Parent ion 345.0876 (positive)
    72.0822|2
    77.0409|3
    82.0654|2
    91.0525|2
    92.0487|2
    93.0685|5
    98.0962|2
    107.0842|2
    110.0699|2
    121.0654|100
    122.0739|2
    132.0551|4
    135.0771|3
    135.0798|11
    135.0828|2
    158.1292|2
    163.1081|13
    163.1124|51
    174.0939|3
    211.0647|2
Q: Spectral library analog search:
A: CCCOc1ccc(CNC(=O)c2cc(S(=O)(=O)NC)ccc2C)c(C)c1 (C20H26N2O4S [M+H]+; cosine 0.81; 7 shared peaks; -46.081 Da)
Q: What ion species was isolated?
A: [M+Na]+
Q: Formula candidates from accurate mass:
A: C15H18N2O4S (-1.1 ppm), C12H16F2N2O6 (+2.3 ppm), C20H15FO3 (-6.7 ppm), C14H23ClO4S (-6.8 ppm), C11H19F4O4P (+8.3 ppm); 70 CHNOPSFCl formulas within 10 ppm
Q: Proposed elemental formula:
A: C15H18N2O4S
Q: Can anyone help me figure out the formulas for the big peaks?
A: 135.0798 C9H11O+; 132.0551 C7H9NaO+; 121.0654 C8H9O+
Q: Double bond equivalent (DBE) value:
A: 8
Q: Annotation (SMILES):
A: CCc1ccc(C(COC)NC(=O)c2cc(C(N)=O)cs2)o1
Q: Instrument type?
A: Bruker timsTOF Pro 2
Q: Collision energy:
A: 40 eV
Q: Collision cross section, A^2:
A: 186.3
